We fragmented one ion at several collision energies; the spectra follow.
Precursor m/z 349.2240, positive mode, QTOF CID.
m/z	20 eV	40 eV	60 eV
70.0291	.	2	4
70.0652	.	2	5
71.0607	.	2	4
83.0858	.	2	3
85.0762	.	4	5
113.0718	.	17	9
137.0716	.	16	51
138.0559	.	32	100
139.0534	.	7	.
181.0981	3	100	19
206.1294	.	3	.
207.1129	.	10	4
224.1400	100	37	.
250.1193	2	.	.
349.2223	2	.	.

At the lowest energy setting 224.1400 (C11H18N3O2+) is the base peak; at the highest, 138.0559 (C7H8NO2+) is.
Q: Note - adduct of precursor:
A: [M+H]+
Q: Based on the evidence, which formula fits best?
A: C18H28N4O3
Q: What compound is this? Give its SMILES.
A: CC(C)c1cc(C(=O)N2CCN(C(=O)NC3CCCCC3)CC2)no1
